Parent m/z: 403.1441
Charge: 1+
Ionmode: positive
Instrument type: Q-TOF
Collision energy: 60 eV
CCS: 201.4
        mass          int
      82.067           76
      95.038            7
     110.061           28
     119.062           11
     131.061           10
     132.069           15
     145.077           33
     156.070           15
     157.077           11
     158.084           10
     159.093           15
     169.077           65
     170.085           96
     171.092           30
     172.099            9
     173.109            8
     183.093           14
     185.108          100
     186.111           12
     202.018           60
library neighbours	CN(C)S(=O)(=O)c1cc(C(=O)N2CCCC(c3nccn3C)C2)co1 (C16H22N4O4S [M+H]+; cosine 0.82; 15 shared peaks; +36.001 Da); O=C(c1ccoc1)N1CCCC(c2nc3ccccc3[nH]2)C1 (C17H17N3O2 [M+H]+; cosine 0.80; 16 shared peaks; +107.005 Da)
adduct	[M+H]+
neutral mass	402.1362
candidate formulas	C19H22N4O4S (+1.6 ppm), C12H25ClFN6O4P (+5.2 ppm), C17H27F4O2PS (-9.3 ppm); 162 CHNOPSFCl formulas within 10 ppm
formula	C19H22N4O4S
name	4-[3-(1H-1,3-benzodiazol-2-yl)piperidine-1-carbonyl]-N,N-dimethylfuran-2-sulfonamide
smiles	c1(C2CCCN(C(=O)c3coc(S(=O)(=O)N(C)C)c3)C2)nc2ccccc2[nH]1
